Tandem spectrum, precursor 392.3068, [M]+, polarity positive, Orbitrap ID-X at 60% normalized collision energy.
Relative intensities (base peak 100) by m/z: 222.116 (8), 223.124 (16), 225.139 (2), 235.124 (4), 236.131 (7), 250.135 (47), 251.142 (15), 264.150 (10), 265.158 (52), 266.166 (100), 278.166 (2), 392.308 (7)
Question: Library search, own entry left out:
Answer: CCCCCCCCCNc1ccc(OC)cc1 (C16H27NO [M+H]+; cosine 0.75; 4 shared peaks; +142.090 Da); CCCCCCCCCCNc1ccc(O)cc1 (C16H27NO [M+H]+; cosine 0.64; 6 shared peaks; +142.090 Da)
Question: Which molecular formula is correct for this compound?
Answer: C26H38N3+
Question: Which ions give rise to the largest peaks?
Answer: 266.166 C17H20N3+, 265.158 C17H19N3+, 250.135 C16H16N3+
Question: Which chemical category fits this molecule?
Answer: Benzoquinolines
Question: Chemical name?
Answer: 3,6-Bis(dimethylamino)-10-nonylacridinium
Question: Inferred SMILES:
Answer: CCCCCCCCC[n+]1c2cc(N(C)C)ccc2cc2ccc(N(C)C)cc21
